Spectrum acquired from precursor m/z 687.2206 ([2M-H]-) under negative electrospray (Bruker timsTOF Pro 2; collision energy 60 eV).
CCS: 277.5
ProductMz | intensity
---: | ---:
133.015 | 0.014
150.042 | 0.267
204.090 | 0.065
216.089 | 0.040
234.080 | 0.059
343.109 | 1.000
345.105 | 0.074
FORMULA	C16H17ClN6O
RDBE	11
GROUPS	aniline nitrogen, benzene ring, piperidine, pyrazole, pyrimidine, aryl chloride
SMILES	O=c1nc(NC2CCN(c3ccc(Cl)cc3)CC2)[nH]c2[nH]ncc12
